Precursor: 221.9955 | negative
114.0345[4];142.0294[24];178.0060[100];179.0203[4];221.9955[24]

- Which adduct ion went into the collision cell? [M-H]-
- What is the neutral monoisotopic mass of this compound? 223.0036
- Which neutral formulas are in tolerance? C8H2FN3O4 (-0.7 ppm), C8H8ClF2NS (-2.8 ppm), C10H6ClNO3 (-3.8 ppm); 6 CHNOPSFCl formulas within 5 ppm
- Anyone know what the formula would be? C10H6ClNO3
- Which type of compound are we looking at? Quinoline carboxylic acids
- Deduced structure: O=C(O)c1cc(=O)c2ccc(Cl)cc2[nH]1
- Can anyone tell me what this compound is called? 7-Chlorokynurenic acid
- MS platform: Orbitrap ID-X
- Which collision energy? stepped or merged NCE 15/20/60
